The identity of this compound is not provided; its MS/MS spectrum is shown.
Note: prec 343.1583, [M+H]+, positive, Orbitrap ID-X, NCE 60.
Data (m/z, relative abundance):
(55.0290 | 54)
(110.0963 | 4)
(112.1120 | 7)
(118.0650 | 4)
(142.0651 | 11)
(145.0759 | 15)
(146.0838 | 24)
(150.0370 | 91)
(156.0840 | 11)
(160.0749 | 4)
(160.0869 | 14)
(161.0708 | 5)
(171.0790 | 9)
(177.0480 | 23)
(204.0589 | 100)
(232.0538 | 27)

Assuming [M+H]+, what neutral mass results? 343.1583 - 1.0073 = 342.1510 Da.
25 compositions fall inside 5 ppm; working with C18H22N4OS (-1.2 ppm; RDBE 10).
Explained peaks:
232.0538 C11H10N3OS+, loss of C7H13N
204.0589 C10H10N3S+, loss of C8H13NO
160.0869 C9H10N3+, loss of C9H13NOS
156.0840 C8H14NS+, loss of C10H9N3O
150.0370 C8H8NS+, loss of C10H15N3O
118.0650 C8H8N+, loss of C10H15N3OS
112.1120 C7H14N+, loss of C11H9N3OS
110.0963 C7H12N+, loss of C11H11N3OS
Structural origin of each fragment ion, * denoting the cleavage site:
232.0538 *C(=O)CSc1nncn1-c1ccc(C)cc1
204.0589 *CSc1nncn1-c1ccc(C)cc1
160.0869 *c1nncn1-c1ccc(C)cc1
112.1120 *N1CCC(C2CC2)C1
Confirmed: Cc1ccc(-n2cnnc2SCC(=O)N2CCC(C3CC3)C2)cc1 (C18H22N4OS).
